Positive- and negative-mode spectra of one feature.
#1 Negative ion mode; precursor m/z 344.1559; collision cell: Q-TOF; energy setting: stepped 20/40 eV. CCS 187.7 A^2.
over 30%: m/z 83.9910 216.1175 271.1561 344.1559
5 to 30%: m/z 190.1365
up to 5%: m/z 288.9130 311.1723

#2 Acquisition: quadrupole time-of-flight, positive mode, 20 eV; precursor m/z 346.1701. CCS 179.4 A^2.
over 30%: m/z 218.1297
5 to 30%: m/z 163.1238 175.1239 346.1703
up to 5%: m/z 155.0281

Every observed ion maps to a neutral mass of 345.1632 from 344.1559 as [M-H]-; 345.1628 from 346.1701 as [M+H]+.
formula	C17H23N5OS
fragments	from the [M+H]+ precursor, 218.1297 C12H16N3O+; 175.1239 C11H15N2+; 163.1238 C10H15N2+
name	1-{[2-(piperidin-1-yl)pyridin-3-yl]methyl}-3-[1-(1,3-thiazol-2-yl)ethyl]urea
smiles	CC(NC(=O)NCc1cccnc1N1CCCCC1)c1nccs1
